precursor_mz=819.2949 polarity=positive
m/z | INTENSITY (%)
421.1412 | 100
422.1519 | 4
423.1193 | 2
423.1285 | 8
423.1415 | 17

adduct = [2M+Na]+
formula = C21H23ClN4O2
instrument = Bruker timsTOF Pro 2
collision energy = stepped 20/40/60 eV
